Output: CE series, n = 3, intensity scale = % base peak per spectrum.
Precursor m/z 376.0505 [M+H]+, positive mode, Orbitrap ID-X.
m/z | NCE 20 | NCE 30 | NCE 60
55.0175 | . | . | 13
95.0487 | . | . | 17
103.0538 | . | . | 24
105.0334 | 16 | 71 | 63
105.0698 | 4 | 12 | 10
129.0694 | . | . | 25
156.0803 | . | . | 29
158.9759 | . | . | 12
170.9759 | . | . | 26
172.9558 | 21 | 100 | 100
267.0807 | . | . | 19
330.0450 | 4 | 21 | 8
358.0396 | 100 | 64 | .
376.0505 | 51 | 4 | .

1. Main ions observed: 358.0396 C19H14Cl2NO2+; 330.0450 C18H14Cl2NO+; 267.0807 C17H14ClN+; 156.0803 C11H10N+; 55.0175 C3H3O+
2. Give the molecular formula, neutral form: C19H15Cl2NO3
3. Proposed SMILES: O=C(O)CCCc1nc(-c2ccc(Cl)c(Cl)c2)c(-c2ccccc2)o1
